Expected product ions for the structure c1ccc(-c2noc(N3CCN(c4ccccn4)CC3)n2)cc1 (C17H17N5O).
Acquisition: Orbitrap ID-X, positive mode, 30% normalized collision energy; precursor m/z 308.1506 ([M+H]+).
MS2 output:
121.0757 123 C7H9N2+
145.0394 140 C8H5N2O+
147.0549 25 C8H7N2O+
147.0914 243 C9H11N2+
148.0866 308 C8H10N3+
162.1023 22 C9H12N3+
190.0973 999 C10H12N3O+
308.1507 38 C17H18N5O+
